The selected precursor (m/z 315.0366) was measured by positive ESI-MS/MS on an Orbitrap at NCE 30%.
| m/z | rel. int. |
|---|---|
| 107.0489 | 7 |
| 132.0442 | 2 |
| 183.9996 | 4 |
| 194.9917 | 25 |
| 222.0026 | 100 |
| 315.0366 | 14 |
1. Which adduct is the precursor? [M+H]+
2. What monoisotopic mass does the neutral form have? 314.0296
3. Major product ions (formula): 222.0026 C8H6N4S2+, 107.0489 C7H7O+
4. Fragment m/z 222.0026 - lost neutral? C6H5O
5. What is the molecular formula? C14H10N4OS2
6. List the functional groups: benzene ring, thiophene
7. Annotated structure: c1ccc(OCc2nn3c(-c4cccs4)nnc3s2)cc1
8. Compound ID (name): 6-(phenoxymethyl)-3-(thiophen-2-yl)[1,2,4]triazolo[3,4-b][1,3,4]thiadiazole
